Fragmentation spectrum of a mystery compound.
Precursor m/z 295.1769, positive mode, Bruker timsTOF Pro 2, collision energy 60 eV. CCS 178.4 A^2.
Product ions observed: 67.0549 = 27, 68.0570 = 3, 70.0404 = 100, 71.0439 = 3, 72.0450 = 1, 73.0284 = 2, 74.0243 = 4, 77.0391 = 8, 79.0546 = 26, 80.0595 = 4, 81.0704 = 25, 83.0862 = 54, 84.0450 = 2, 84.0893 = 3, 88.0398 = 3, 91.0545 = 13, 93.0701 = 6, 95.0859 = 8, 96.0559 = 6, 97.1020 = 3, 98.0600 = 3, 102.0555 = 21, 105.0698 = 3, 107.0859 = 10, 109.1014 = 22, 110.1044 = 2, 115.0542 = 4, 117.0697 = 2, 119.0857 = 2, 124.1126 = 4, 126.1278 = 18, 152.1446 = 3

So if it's [M+H]+, the molecule itself is 295.1769 - 1.0073 = 294.1696 Da.
10 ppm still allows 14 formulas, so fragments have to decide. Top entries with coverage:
C14H22N4O3 +1.5 ppm, 96%
C12H24F2N4S +2.2 ppm, 79%
C8H23N8O2P +5.0 ppm, 89%
C12H19FN8 -7.0 ppm, 87%
C12H21F3N4O +9.8 ppm, 81%
Discriminating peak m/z 152.1446: C14H22N4O3 explains as C10H18N+; C8H23N8O2P has no candidate.
Chosen: C14H22N4O3. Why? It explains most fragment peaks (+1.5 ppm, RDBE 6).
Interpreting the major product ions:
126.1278 C8H16N+, loss of C6H7N3O3
109.1014 C8H13+, loss of C6H10N4O3
107.0859 C8H11+, loss of C6H12N4O3
102.0555 C4H8NO2+, loss of C10H15N3O
83.0862 C6H11+, loss of C8H12N4O3
81.0704 C6H9+, loss of C8H14N4O3
79.0546 C6H7+, loss of C8H16N4O3
70.0404 C2H4N3+, loss of C12H19NO3
67.0549 C5H7+, loss of C9H16N4O3
What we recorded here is 3-cyclohexyl-2-[2-(1H-1,2,4-triazol-1-yl)propanamido]propanoic acid, with formula C14H22N4O3 and SMILES CC(C(=O)NC(CC1CCCCC1)C(=O)O)n1cncn1.
